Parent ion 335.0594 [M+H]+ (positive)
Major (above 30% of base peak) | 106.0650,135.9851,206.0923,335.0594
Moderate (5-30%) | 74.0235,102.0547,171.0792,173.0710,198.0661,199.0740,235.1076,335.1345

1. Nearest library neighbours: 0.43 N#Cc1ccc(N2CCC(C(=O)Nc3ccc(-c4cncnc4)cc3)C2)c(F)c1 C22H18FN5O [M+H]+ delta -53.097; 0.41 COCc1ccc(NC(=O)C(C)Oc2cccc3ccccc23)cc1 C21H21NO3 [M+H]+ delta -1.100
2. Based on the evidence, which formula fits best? C17H10N4O2S
3. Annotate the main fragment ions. 199.0740 C11H9N3O+; 198.0661 C11H8N3O+; 171.0792 C10H9N3+; 135.9851 C6H2NOS+
4. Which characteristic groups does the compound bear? amide; nitrile; benzene ring; furan; thiophene; imidazole
5. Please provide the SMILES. N#Cc1ccsc1C(=O)Nc1ccc2nc(-c3ccco3)[nH]c2c1
6. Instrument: Orbitrap ID-X
7. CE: NCE 15/20/45/60 merged
